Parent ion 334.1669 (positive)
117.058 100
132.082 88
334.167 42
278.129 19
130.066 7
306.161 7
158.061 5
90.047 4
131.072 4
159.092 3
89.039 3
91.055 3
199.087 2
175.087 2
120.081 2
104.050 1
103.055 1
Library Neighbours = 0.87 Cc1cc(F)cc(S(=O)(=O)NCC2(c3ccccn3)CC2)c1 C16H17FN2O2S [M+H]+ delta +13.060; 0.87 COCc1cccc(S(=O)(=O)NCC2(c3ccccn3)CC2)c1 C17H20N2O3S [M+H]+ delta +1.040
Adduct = [M+H]+
Formula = C19H19N5O
Groups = amide, benzene ring, pyridine
Smiles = C1(CNC(=O)c2cn(-c3cccc(C)c3)nn2)(c2ccccn2)CC1
Instrument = Bruker timsTOF Pro 2
Collision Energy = 20/40/60 eV combined
Ccs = 187.3
